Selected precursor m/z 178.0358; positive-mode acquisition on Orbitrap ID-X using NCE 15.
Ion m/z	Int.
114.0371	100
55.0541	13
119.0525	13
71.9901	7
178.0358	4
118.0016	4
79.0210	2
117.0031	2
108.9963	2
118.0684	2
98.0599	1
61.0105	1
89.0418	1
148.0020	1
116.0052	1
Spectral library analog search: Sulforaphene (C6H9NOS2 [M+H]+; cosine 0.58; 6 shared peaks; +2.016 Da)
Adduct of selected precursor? [M+H]+
Candidate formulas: C6H3N5O2 (-0.9 ppm), C6H11NOS2 (+1.8 ppm)
What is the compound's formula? C6H11NOS2
For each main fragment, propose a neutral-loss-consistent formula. 119.0525 C5H11OS+, 114.0371 C5H8NS+, 71.9901 C2H2NS+, 55.0541 C4H7+
What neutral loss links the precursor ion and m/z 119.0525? CHNS
SMILES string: S=C=NCCCC[S+](C)[O-]
Compound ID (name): 4-Methylsulfinylbutyl isothiocyanate
Organisms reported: Brassica oleracea, Raphanus sativus, Arabidopsis thaliana
